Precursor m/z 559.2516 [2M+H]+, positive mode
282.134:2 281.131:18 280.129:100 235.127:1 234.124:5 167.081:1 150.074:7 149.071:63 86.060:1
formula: C13H17N3O4
fragments: 280.129 C13H18N3O4+; 234.124 C12H16N3O2+; 149.071 C8H9N2O+
smiles: n1[nH]c2c(c1C(=O)N1CCOC(C(=O)O)C1)CCCC2
name: 4-(4,5,6,7-tetrahydro-1H-indazole-3-carbonyl)morpholine-2-carboxylic acid
instrument: Bruker timsTOF Pro 2
collision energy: 20/40/60 eV combined
ccs: 223.3
